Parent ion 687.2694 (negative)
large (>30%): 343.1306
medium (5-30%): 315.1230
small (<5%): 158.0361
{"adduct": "[2M-H]-", "formula": "C19H16N6O", "fragments": "343.1306 C19H15N6O-", "rdbe": "15", "smiles": "O=C(Nc1cccc(-n2cnnn2)c1)c1ccc(Cn2cccc2)cc1", "instrument": "Bruker timsTOF Pro 2", "collision_energy": "stepped 20/40/60 eV", "ccs": "262.6"}
